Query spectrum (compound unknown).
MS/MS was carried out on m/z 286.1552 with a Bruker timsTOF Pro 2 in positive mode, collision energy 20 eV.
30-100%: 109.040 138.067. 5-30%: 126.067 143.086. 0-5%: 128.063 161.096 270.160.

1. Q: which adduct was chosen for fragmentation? [M+H]+
2. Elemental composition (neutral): C16H19N3O2
3. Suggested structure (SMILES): Cc1cc(C(=O)NCC2CCOC2c2ccccc2)[nH]n1
